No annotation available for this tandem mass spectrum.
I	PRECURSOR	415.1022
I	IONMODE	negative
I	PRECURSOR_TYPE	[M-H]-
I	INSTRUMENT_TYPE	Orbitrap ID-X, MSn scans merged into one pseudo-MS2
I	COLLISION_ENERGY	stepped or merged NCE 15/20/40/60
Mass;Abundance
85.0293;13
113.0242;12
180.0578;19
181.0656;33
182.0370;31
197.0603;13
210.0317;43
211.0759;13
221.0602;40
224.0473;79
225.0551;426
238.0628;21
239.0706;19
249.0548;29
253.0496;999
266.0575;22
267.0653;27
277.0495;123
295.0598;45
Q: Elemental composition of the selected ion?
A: C21H19O9-
Q: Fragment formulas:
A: 295.0598 C17H11O5-, 277.0495 C17H9O4-, 253.0496 C15H9O4-, 225.0551 C14H9O3-, 224.0473 C14H8O3-, 221.0602 C15H9O2-, 210.0317 C13H6O3-, 181.0656 C13H9O-
Q: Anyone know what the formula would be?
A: C21H20O9
Q: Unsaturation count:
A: 12
Q: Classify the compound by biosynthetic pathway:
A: Polyketides > Polycyclic aromatic polyketides > Anthraquinones and anthrones
Q: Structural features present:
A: ketone; phenol; alcohol; glycoside; benzene ring
Q: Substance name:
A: Chrysophanein
Q: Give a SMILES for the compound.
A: Cc1cc(OC2OC(CO)C(O)C(O)C2O)c2c(c1)C(=O)c1cccc(O)c1C2=O
